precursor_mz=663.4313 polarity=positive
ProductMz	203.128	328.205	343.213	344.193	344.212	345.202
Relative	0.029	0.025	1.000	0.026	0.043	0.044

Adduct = [2M+Na]+
Formula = C17H28N4O2
Instrument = Bruker timsTOF Pro 2
Collision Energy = 20/40/60 eV combined
Ccs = 250.5
